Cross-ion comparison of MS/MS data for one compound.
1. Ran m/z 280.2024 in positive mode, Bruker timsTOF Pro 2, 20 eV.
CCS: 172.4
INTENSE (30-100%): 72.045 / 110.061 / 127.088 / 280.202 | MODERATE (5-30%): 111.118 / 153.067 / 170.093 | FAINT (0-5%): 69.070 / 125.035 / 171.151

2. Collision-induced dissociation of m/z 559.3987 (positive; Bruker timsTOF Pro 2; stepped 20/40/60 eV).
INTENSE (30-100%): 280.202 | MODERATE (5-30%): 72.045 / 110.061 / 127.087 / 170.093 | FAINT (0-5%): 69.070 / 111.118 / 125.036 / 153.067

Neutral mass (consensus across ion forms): 279.1951 from 280.2024 as [M+H]+; 279.1957 from 559.3987 as [2M+H]+
1. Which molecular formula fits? C15H25N3O2
2. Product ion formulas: from the [2M+H]+ precursor, 280.202 C15H26N3O2+; 170.093 C7H12N3O2+; 127.087 C6H11N2O+; 110.061 C6H8NO+; 72.045 C3H6NO+
3. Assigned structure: CCc1cc(CNC(=O)NC(C)C2CCCCC2)on1
